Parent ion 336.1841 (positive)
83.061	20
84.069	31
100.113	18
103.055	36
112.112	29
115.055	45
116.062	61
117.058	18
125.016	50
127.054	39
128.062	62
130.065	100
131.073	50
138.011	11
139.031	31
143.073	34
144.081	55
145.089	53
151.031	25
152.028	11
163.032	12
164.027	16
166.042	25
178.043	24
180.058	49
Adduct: [M+H]+
Neutral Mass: 335.1764
Candidate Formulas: C18H26ClN3O (+1.1 ppm), C8H24ClF2N9O (+2.3 ppm), C17H31Cl2NO (-4.3 ppm), C11H23ClFN9 (+5.7 ppm), C14H30N3O2PS (-8.4 ppm); 27 CHNOPSFCl formulas within 10 ppm
Formula: C18H26ClN3O
Diagnostic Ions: 125.016 = chlorobenzyl
Smiles: CC1CCN(C(=O)CN2CCNCC2c2cccc(Cl)c2)CC1
Name: 2-[2-(3-chlorophenyl)piperazin-1-yl]-1-(4-methylpiperidin-1-yl)ethan-1-one
Instrument: Bruker timsTOF Pro 2
Collision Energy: 60 eV
Ccs: 178.0
